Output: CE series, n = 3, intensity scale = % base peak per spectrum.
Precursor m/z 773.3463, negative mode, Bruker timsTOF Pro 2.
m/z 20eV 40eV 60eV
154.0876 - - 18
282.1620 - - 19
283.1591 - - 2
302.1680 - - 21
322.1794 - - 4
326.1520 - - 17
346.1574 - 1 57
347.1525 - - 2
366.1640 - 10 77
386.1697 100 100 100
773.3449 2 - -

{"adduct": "[2M-H]-", "fragments": "386.1697 C18H23F3N3O3-, 366.1640 C18H22F2N3O3-, 346.1574 C18H21FN3O3-, 154.0876 C8H12NO2-", "formula": "C18H24F3N3O3", "smiles": "FC(F)(F)Cn1nc(C)c(C(C)C(=O)N2CCCC3(CC3C(=O)O)C2)c1C"}
